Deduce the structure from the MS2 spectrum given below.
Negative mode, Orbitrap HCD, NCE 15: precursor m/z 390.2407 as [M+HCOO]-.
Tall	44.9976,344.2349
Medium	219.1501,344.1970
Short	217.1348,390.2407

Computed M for [M+HCOO]-: 390.2407 - 44.9982 = 345.2425
Of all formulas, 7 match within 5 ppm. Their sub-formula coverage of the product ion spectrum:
C20H31N3O2 +2.5 ppm, 100%
C10H29F2N9O2 +3.7 ppm, 100%
C15H32ClN7 +5.0 ppm, 92%
Tied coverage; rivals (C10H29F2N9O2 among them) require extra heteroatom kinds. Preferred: C20H31N3O2, +2.5 ppm, RDBE 7.
Explained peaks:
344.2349 C20H30N3O2-, loss of formic acid from the adduct (CH2O2)
219.1501 C13H19N2O-, loss of C8H13NO3
Rough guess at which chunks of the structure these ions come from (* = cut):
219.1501 *Nc1ccc(C(=O)N(CCC)CCC)cc1
Record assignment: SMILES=CCCN(CCC)C(=O)c1ccc(NC(=O)NC2CCCCC2)cc1; formula=C20H31N3O2
